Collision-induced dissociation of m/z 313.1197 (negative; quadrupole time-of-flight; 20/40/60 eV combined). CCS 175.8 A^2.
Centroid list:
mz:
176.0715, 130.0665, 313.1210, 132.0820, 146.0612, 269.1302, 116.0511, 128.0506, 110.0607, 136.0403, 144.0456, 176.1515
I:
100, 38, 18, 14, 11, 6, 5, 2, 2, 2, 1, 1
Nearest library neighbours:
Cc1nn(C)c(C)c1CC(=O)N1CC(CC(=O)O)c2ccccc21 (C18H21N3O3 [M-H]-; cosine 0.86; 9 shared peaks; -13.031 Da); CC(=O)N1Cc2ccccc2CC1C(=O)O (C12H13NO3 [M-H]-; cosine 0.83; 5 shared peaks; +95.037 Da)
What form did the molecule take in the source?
[M-H]-
Which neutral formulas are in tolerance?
C17H18N2O4 (+1.0 ppm), C9H23ClN6O2S (-7.0 ppm), C13H24ClFO5 (-8.4 ppm); 48 CHNOPSFCl formulas within 10 ppm
Determine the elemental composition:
C17H18N2O4
Main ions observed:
176.0715 C10H10NO2-; 132.0820 C9H10N-; 130.0665 C9H8N-
Proposed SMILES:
Cc1noc(C)c1CC(=O)N1CC(CC(=O)O)c2ccccc21
